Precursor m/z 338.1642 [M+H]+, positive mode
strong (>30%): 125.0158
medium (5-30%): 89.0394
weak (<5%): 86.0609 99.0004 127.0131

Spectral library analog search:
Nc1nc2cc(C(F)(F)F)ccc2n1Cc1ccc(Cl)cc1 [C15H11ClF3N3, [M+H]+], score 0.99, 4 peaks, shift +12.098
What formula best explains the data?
C17H24ClN3O2
Exercise: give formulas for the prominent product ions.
125.0158 C7H6Cl+, 89.0394 C7H5+
In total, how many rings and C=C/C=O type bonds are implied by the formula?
7
SMILES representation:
CC(=O)N(C)CC(=O)NC1CCN(Cc2ccc(Cl)cc2)CC1
Instrument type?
Bruker timsTOF Pro 2
Collision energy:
60 eV
Collision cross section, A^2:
179.7
